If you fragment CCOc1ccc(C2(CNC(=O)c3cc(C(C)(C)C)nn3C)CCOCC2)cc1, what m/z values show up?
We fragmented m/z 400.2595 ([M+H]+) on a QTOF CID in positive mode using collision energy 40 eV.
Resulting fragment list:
strong (>30%): 165.1025 [C9H13N2O+] 182.1292 [C9H16N3O+] 400.2600 [C23H34N3O3+]
medium (5-30%): 97.0653 [C6H9O+] 107.0495 [C7H7O+] 126.0666 [C5H8N3O+] 135.0809 [C9H11O+] 138.1156 [C8H14N2+] 139.1231 [C8H15N2+] 145.0651 [C10H9O+] 173.0966 [C12H13O+] 201.1278 [C14H17O+]
